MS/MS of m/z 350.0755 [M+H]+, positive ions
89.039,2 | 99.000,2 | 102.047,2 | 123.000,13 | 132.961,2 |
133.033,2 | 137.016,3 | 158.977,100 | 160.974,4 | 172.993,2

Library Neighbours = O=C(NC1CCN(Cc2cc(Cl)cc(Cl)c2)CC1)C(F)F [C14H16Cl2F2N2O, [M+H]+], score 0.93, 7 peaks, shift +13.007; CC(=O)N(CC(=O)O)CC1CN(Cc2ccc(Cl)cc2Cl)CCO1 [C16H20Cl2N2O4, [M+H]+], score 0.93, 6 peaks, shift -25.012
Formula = C15H21Cl2NO2S
Rdbe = 5
Smiles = CC(C)(CNC1CCCS(=O)(=O)C1)c1ccc(Cl)c(Cl)c1
Instrument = Bruker timsTOF Pro 2
Collision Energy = 60 eV
